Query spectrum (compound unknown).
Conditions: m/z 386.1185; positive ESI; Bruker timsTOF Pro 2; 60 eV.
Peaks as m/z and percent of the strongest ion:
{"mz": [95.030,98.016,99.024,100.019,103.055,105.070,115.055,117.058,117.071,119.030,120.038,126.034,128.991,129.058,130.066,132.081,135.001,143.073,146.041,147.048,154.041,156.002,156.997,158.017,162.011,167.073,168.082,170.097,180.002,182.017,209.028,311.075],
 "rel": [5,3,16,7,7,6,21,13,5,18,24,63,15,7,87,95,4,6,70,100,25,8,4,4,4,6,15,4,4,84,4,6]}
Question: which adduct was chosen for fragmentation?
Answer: [M+H]+
Question: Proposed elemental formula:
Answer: C19H17ClFN5O
Question: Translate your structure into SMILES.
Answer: NC(=O)C1Cc2ccccc2CN1Cc1cn(-c2ccc(F)c(Cl)c2)nn1
